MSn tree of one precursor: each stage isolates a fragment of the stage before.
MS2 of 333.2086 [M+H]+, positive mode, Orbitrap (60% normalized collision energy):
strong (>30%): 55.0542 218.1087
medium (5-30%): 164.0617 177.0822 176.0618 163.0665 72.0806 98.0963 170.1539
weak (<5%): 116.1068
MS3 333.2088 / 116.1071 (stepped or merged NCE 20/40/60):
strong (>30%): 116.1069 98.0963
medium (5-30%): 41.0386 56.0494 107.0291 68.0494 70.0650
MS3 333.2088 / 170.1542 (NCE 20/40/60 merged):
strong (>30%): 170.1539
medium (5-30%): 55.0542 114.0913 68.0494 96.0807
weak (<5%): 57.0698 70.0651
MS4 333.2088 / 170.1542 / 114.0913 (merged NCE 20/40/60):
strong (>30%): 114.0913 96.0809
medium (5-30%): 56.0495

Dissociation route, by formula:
C18H26FN4O+, minus C12H12FN3 gives C6H14NO+
C18H26FN4O+, minus C8H6FN3 gives C10H20NO+, minus C4H8 gives C6H12NO+
Question: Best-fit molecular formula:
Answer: C18H25FN4O
Question: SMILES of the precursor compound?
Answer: CC1CN(C(C)(C)CNc2ncnc3ccc(F)cc23)CC(C)O1
